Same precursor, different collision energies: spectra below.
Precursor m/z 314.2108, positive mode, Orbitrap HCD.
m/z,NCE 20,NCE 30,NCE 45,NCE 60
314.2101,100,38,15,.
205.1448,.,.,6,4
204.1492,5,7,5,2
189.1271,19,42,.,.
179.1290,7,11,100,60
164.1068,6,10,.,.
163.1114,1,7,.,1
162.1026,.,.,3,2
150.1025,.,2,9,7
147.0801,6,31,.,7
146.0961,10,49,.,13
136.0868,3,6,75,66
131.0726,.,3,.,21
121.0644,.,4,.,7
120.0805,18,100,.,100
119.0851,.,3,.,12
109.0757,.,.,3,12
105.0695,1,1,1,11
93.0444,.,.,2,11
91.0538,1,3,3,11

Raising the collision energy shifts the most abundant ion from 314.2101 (C20H28NO2+) to 120.0805 (C8H10N+).
adduct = [M+H]+
fragments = 189.1271 C13H17O+, 179.1290 C11H17NO+, 147.0801 C10H11O+, 146.0961 C10H12N+, 136.0868 C9H12O+, 131.0726 C9H9N+, 120.0805 C8H10N+, 119.0851 C9H11+
formula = C20H27NO2
smiles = Cc1ccc(NCC(O)COc2cc(C)ccc2C(C)C)cc1
